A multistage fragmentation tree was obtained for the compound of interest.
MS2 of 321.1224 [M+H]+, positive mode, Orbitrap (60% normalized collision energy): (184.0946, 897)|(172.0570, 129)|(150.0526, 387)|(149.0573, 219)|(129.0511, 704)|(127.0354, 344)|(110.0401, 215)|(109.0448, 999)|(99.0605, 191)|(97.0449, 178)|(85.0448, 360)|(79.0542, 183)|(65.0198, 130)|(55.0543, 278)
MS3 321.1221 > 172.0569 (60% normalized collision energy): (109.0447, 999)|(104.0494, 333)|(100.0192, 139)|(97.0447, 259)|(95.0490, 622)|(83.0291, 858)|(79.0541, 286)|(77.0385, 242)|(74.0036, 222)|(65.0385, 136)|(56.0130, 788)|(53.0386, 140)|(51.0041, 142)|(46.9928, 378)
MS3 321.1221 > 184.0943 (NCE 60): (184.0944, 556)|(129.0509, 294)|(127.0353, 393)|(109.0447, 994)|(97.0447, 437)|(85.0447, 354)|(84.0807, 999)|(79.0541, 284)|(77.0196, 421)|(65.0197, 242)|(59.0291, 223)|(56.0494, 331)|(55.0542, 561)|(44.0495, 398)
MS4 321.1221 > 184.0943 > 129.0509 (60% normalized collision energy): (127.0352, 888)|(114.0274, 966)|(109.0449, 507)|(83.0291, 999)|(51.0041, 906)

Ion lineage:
C14H17F4N2O2+ -(C6H9F2NO)-> C8H8F2NO+
C14H17F4N2O2+ -(C7H4FNO)-> C7H13F3NO+ -(FH6NO)-> C7H7F2+
Q: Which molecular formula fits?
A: C14H16F4N2O2
Q: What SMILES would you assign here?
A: c1ccc(F)cc1NC(=O)N1CCC(C(O)C(F)(F)F)CC1
